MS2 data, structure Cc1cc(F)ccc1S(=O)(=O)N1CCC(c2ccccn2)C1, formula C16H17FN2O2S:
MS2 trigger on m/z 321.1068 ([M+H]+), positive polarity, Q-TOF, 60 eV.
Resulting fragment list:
- 78.0344 : 13%
- 80.0499 : 4%
- 83.0298 : 10%
- 91.0550 : 3%
- 93.0579 : 5%
- 106.0656 : 100%
- 109.0451 : 31%
- 117.0580 : 10%
- 118.0655 : 27%
- 119.0625 : 15%
- 120.0812 : 6%
- 130.0658 : 3%
Ion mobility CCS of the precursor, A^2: 168.4
